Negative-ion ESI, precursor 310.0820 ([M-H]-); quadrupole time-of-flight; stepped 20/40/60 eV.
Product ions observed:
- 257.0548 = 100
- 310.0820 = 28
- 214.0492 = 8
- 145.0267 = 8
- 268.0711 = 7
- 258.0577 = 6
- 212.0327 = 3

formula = C14H12F3N3O2
name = 3-{2,6-dioxo-4-[4-(trifluoromethyl)phenyl]-1,3-diazinan-1-yl}propanenitrile
smiles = N#CCCN1C(=O)CC(c2ccc(C(F)(F)F)cc2)NC1=O
